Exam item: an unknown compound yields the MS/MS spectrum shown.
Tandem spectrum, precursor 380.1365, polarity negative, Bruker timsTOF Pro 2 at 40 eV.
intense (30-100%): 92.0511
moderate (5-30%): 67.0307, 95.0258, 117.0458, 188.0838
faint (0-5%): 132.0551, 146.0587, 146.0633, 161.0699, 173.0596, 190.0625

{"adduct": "[M-H]-", "formula": "C19H19N5O4", "smiles": "O=C(Nc1cccc(OCC(N)=O)c1)C1=NN(c2ccccc2)C(=O)C(C)N1"}
